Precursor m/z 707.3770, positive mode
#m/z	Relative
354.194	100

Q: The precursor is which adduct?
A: [2M+H]+
Q: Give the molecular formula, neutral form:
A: C19H23N5O2
Q: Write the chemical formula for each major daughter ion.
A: 354.194 C19H24N5O2+
Q: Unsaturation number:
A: 11
Q: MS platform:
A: Bruker timsTOF Pro 2
Q: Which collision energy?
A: 20 eV
Q: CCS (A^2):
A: 256.0
